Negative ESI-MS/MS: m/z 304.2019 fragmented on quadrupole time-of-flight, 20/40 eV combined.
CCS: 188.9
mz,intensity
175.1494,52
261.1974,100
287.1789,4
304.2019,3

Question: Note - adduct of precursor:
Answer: [M-H]-
Question: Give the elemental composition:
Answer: C17H27N3O2
Question: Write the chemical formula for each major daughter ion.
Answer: 287.1789 C17H23N2O2-, 261.1974 C16H25N2O-, 175.1494 C13H19-
Question: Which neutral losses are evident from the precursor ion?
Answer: H3N (ammonia) to 287.1789; CHNO (isocyanic acid) to 261.1974
Question: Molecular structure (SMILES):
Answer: Cc1cc(C(C)(C)C)cc(C)c1CCNC(=O)CNC(N)=O
